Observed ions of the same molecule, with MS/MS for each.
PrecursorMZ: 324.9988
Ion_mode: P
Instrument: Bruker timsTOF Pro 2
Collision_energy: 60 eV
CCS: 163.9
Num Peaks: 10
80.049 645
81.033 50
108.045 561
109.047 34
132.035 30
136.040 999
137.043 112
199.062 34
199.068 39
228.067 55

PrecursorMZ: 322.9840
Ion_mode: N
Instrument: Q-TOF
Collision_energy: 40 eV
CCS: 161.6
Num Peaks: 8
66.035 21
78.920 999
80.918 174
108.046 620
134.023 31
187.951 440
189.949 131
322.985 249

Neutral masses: 323.9915 from 324.9988 as [M+H]+; 323.9913 from 322.9840 as [M-H]-.
{"formula": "C13H10BrFN2O2", "fragments": "from the [M+H]+ precursor, 199.068 C12H8FN2+; 136.040 C7H6NO2+; 108.045 C6H6NO+; 80.049 C5H6N+", "smiles": "c1c(NC(=O)c2ccc(C)[nH]c2=O)ccc(F)c1Br"}
